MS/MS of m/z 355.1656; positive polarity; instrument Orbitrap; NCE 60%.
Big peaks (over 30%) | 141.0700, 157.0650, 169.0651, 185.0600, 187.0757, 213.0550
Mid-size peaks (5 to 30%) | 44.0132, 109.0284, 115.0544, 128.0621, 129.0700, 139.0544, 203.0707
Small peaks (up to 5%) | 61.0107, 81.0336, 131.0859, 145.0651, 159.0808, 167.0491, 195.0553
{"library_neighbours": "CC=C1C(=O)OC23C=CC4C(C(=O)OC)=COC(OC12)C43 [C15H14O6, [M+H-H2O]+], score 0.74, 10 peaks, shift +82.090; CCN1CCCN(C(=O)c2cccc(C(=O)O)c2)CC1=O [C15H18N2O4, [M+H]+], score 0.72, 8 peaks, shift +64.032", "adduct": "[M+H]+", "formula": "C20H22N2O4", "precursor_ion": "C20H23N2O4+", "fragments": "213.0550 C13H9O3+, 185.0600 C12H9O2+, 169.0651 C12H9O+, 157.0650 C11H9O+, 141.0700 C11H9+", "class": "Biphenyls and derivatives", "groups": "amide; phenol; carbamate; benzene ring", "smiles": "NC(=O)c1cccc(-c2cc(OC(=O)NC3CCCCC3)ccc2O)c1"}
